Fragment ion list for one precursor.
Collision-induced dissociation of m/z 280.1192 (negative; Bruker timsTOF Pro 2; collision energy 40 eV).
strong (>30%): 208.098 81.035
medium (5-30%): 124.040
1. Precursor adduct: [M-H]-
2. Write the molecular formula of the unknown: C14H19NO5
3. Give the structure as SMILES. Cc1cc(C(=O)N(CCC(=O)O)CC2CCCO2)co1
